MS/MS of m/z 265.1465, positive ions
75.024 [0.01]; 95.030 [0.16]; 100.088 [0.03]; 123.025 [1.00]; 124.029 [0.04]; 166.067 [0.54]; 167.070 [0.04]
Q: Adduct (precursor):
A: [M+H]+
Q: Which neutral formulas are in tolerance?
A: C15H21ClN2 (-0.4 ppm), C13H17FN4O (+2.2 ppm), C16H16N4 (+6.5 ppm), C12H21FO5 (+7.3 ppm); 13 CHNOPSFCl formulas within 10 ppm
Q: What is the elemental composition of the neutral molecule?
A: C13H17FN4O
Q: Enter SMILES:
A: C=CCNC(N)=NCCNC(=O)c1ccc(F)cc1
Q: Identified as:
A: N-[2-({amino[(prop-2-en-1-yl)amino]methylidene}amino)ethyl]-4-fluorobenzamide
Q: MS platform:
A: Bruker timsTOF Pro 2
Q: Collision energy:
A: 40 eV
Q: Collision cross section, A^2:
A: 164.4
